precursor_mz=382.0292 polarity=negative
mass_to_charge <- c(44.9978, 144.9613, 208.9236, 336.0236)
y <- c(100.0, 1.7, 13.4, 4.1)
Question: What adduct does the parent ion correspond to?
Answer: [M+HCOO]-
Question: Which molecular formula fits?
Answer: C13H17Cl2NO3S
Question: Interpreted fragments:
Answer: 336.0236 C13H16Cl2NO3S-, 208.9236 C6H3Cl2O2S-
Question: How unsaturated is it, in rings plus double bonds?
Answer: 5
Question: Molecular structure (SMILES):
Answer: CC(C)(C)NC(=O)CCS(=O)(=O)c1cc(Cl)ccc1Cl
Question: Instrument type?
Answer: Orbitrap ID-X
Question: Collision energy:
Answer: NCE 15/20/60 merged
